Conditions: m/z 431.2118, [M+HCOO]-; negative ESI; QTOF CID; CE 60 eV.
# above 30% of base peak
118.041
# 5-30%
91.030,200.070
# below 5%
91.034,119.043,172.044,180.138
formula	C21H30N4OS
fragments	118.041 C6H4N3-
groups	amide, thioether, pyridine
smiles	CSCCC(NC(=O)C1CCC2CCCCC2C1)c1nnc2ccccn12
